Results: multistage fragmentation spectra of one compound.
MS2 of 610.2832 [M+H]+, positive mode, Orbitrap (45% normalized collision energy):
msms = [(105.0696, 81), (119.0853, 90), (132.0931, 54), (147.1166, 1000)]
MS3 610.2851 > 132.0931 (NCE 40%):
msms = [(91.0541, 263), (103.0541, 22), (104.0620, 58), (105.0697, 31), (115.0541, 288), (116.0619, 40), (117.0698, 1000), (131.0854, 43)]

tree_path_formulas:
C35H40N5O3S+ -(C25H28N5O3S)-> C10H12+
Assigned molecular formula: C35H39N5O3S
Which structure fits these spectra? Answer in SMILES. c1(S(=O)(=O)Nc2ccc(-c3ccc(CCCc4nn(Cc5ccc(C(C)(C)C)cc5)c(=O)n4CC)cc3)nc2)ccccc1
